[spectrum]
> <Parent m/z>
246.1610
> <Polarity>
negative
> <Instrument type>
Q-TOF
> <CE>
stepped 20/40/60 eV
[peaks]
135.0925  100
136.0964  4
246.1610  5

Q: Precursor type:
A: [M-H]-
Q: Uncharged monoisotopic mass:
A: 247.1685
Q: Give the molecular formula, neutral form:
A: C14H21N3O
Q: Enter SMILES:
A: Cc1cc(C)nc(C)c1NC(=O)NC1CCCC1
Q: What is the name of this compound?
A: 3-cyclopentyl-1-(2,4,6-trimethylpyridin-3-yl)urea
